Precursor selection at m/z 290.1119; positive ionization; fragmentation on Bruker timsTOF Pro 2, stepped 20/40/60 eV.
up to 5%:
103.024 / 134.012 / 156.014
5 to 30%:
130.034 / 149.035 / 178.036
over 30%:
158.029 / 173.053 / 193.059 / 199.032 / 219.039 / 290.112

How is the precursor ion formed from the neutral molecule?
[M+H]+
Computed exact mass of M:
289.1038
Report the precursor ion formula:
C12H15F3N3O2+
Major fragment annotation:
219.039 C8H6F3N2O2+; 199.032 C8H5F2N2O2+; 193.059 C7H8F3N2O+; 178.036 C6H5F3N2O+; 149.035 C7H5N2O2+
Formula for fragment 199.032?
C8H5F2N2O2+
What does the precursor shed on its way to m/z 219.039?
C4H9N
Elemental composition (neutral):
C12H14F3N3O2
What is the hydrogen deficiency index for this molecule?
6
Q: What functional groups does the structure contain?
methoxy; urea; pyridine; trifluoromethyl
Inferred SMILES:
COc1cc(C(F)(F)F)ncc1NC(=O)NCC1CC1
